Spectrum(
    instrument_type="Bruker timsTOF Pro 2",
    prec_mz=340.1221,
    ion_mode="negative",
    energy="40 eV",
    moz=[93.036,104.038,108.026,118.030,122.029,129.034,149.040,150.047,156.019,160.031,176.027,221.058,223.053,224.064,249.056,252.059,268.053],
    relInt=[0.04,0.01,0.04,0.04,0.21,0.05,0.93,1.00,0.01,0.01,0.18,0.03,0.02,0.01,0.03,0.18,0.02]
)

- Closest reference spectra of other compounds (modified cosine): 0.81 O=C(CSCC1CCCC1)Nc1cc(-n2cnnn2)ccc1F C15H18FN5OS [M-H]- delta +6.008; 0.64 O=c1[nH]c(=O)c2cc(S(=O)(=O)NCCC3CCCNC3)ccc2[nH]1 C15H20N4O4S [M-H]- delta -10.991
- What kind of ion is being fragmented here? [M-H]-
- Formula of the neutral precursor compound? C17H16FN5O2
- What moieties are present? amide; benzene ring; aryl fluoride
- SMILES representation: N(C(=O)c1ccccc1OC(C)C)c1cc(-n2cnnn2)ccc1F
